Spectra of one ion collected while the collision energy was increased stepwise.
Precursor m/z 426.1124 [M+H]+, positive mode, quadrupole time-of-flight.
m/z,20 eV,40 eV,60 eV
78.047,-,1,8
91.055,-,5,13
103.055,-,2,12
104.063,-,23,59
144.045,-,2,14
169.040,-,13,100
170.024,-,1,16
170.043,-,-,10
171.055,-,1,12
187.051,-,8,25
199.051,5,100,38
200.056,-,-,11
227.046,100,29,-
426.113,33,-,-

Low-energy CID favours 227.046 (C12H7N2O3+), whereas high-energy CID favours 169.040 (C10H5N2O+).
{"fragments": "227.046 C12H7N2O3+; 199.051 C11H7N2O2+; 187.051 C10H7N2O2+; 171.055 C10H7N2O+; 170.024 C10H4NO2+; 169.040 C10H5N2O+; 144.045 C9H6NO+; 104.063 C8H8+", "formula": "C21H19N3O5S", "smiles": "CS(=O)(=O)CC(NC(=O)Cn1cnc2c(oc3ccccc32)c1=O)c1ccccc1"}
